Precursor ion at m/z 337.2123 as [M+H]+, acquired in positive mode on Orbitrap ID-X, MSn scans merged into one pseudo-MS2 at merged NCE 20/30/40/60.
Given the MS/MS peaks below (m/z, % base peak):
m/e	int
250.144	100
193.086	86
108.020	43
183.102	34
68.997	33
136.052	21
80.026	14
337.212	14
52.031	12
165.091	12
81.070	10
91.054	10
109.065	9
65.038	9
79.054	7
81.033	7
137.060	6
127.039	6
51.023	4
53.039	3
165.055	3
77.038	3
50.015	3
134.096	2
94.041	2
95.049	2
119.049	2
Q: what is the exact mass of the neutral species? 336.2049. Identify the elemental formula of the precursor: C18H29N2O4+. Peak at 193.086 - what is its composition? C11H13O3+. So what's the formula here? C18H28N2O4. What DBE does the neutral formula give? 6. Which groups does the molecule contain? amide; tertiary amine; benzene ring; morpholine. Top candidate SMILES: CCOc1cc(OCC)cc(C(=O)NCCCN2CCOCC2)c1.
